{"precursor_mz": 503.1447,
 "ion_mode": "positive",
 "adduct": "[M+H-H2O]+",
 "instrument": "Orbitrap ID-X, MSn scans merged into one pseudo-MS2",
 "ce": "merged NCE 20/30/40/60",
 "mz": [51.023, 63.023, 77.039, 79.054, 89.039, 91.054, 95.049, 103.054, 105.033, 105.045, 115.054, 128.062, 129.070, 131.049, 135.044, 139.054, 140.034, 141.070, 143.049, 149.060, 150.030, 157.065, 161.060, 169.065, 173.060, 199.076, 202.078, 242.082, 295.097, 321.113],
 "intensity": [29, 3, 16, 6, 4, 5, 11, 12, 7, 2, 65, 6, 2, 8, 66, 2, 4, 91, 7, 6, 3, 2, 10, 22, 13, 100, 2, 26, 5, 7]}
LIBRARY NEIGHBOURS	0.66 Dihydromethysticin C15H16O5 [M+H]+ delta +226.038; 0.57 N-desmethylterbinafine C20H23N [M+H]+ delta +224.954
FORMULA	C27H24N2O9
GROUPS	alcohol; nitro; carbamate; benzene ring; piperidine
SMILES	O=C(Oc1ccc([N+](=O)[O-])cc1)N1CCC(C(O)(c2ccc3c(c2)OCO3)c2ccc3c(c2)OCO3)CC1
